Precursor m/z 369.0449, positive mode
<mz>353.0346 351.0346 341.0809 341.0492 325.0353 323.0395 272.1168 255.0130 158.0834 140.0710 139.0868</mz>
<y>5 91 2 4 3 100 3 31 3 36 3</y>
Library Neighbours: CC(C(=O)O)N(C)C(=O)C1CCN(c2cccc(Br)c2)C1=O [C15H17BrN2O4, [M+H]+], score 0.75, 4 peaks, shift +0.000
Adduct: [M+H]+
Formula: C15H17BrN2O4
Fragments: 351.0346 C15H16BrN2O3+; 341.0492 C14H18BrN2O3+; 323.0395 C14H16BrN2O2+; 255.0130 C10H12BrN2O+; 140.0710 C7H10NO2+
Rdbe: 8
Smiles: O=C(O)CCCC(=O)N1CCNC(=O)C1c1ccc(Br)cc1
Name: 5-[2-(4-bromophenyl)-3-oxopiperazin-1-yl]-5-oxopentanoic acid
Instrument: Bruker timsTOF Pro 2
Collision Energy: 20 eV
Ccs: 178.8
